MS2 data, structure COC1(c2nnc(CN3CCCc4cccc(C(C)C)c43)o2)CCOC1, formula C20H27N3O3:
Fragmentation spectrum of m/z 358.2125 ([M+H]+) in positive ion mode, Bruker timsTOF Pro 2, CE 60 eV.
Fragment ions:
117.059 / 3
118.065 / 3
130.066 / 14
131.073 / 9
132.081 / 9
144.081 / 42
145.089 / 100
158.097 / 23
160.112 / 20
172.112 / 20
173.120 / 63
188.144 / 29
Collision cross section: 190.5
